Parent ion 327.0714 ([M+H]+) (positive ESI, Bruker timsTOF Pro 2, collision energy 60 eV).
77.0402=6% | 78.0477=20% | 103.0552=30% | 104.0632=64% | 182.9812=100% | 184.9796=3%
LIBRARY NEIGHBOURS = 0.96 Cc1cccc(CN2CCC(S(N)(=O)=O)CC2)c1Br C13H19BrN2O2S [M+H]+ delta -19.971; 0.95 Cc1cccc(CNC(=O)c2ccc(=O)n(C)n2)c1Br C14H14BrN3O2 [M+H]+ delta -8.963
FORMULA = C14H19BrN2O2
SMILES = C(c1ccc(C)cc1Br)N1CC(OC)CC1C(N)=O
